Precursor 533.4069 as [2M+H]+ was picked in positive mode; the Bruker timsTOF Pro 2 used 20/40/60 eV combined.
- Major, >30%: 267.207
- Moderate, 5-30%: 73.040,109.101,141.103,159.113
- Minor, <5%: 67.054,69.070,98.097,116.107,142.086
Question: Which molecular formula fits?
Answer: C15H26N2O2
Question: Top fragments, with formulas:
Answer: 267.207 C15H27N2O2+, 159.113 C7H15N2O2+, 141.103 C7H13N2O+, 109.101 C8H13+, 73.040 C2H5N2O+
Question: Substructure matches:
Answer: alcohol; urea
Question: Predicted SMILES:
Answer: CC(C)(O)C1CN(C(=O)NC2CCCC3(CC3)C2)C1
